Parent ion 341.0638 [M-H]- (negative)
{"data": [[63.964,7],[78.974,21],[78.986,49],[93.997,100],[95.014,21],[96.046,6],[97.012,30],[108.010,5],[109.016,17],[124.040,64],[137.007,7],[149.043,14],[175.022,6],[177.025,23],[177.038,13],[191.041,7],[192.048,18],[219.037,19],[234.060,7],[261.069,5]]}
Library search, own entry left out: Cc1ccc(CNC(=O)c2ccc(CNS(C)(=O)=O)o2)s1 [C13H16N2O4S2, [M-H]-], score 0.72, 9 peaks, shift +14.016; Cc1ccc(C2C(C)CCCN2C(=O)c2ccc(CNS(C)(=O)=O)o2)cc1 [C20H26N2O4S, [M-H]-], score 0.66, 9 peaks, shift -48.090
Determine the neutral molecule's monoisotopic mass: 342.0708
Possible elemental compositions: C12H18ClF2N2O3P (-0.3 ppm), C14H18N2O4S2 (+0.8 ppm), C19H12F2O4 (+2.1 ppm); 111 CHNOPSFCl formulas within 10 ppm
MolecularFormula: C14H18N2O4S2
Annotated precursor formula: C14H17N2O4S2-
Groups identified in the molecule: amide; sulfonamide; furan; thiophene
Structure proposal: Cc1ccsc1CN(C)C(=O)c1ccc(CNS(C)(=O)=O)o1
Compound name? 5-(methanesulfonamidomethyl)-N-methyl-N-[(3-methylthiophen-2-yl)methyl]furan-2-carboxamide
MS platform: Bruker timsTOF Pro 2
Which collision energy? 40 eV
Collision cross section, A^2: 179.7
